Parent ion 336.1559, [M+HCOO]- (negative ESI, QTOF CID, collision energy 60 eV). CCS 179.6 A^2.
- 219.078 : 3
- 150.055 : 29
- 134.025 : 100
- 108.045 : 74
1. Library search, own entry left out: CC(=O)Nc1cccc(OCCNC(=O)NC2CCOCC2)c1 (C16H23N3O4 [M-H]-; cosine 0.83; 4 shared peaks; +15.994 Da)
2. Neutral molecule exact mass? 291.1583
3. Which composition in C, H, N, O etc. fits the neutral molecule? C15H21N3O3
4. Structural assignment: CC(=O)Nc1cccc(OCCNC(=O)N2CCCC2)c1
5. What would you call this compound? N-[2-(3-acetamidophenoxy)ethyl]pyrrolidine-1-carboxamide
